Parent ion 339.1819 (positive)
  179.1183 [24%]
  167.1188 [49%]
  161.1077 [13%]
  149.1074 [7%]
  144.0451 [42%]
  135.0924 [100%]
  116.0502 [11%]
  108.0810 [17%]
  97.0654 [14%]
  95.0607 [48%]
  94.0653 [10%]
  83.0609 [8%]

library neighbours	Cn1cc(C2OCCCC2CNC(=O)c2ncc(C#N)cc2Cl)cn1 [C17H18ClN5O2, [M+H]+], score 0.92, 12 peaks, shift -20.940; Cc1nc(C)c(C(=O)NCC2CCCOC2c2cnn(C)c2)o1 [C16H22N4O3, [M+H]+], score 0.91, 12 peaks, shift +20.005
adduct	[M+H]+
candidate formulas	C10H24FN8O2P (+0.7 ppm), C19H22N4O2 (+1.0 ppm), C14H20F2N8 (-9.7 ppm); 39 CHNOPSFCl formulas within 10 ppm
formula	C19H22N4O2
precursor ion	C19H23N4O2+
fragments	179.1183 C10H15N2O+; 167.1188 C9H15N2O+; 161.1077 C10H13N2+; 144.0451 C9H6NO+; 135.0924 C8H11N2+; 108.0810 C7H10N+; 97.0654 C6H9O+; 95.0607 C5H7N2+
name	4-cyano-2-methyl-N-{[(2R,3S)-2-(1-methyl-1H-pyrazol-4-yl)oxan-3-yl]methyl}benzamide
smiles	Cc1cc(C#N)ccc1C(=O)NCC1CCCOC1c1cnn(C)c1
instrument	Bruker timsTOF Pro 2
collision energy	40 eV
ccs	192.4
